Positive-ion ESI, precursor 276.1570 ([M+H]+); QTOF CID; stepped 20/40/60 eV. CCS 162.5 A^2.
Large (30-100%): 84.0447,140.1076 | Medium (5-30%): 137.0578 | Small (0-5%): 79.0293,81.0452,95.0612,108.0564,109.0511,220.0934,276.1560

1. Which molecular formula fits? C12H17N7O
2. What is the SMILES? CC(C)(C)N1CC(Nc2ccc3nnnn3n2)CC1=O
